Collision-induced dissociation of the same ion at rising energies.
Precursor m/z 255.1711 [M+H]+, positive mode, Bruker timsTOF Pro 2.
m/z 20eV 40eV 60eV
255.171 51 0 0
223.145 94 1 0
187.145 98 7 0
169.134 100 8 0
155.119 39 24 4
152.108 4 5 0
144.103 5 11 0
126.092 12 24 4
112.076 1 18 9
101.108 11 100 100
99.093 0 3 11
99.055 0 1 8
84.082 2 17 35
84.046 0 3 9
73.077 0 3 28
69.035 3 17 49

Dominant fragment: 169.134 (C9H17N2O+) at low energy, 101.108 (C5H13N2+) at high energy.
- Which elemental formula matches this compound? C13H22N2O3
- Name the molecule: 1-(4-cyclopropanecarbonyl-1,4-diazepan-1-yl)-3-methoxypropan-1-one
- SMILES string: COCCC(=O)N1CCCN(C(=O)C2CC2)CC1
